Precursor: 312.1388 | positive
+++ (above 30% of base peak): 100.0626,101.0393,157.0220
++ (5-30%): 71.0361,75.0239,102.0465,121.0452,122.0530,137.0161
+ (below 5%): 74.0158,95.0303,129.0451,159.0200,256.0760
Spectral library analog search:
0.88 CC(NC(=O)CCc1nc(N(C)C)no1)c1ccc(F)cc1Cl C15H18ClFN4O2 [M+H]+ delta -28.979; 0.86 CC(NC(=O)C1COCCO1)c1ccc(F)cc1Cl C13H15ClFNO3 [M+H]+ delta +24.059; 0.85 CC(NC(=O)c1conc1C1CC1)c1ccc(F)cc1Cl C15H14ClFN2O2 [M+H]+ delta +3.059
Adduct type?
[M+H]+
Neutral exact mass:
311.1313
What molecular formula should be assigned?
C14H19ClFN5
Key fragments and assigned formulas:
157.0220 C8H7ClF+, 137.0161 C8H6Cl+, 122.0530 C8H7F+, 121.0452 C8H6F+, 101.0393 C8H5+, 100.0626 C2H6N5+, 75.0239 C6H3+, 71.0361 CH3N4+
Which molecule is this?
[(1-tert-butyl-1H-1,2,3,4-tetrazol-5-yl)methyl][(1S)-1-(2-chloro-4-fluorophenyl)ethyl]amine
Structure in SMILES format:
CC(NCc1nnnn1C(C)(C)C)c1ccc(F)cc1Cl
MS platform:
Bruker timsTOF Pro 2
Energy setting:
20/40/60 eV combined
CCS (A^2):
243.9
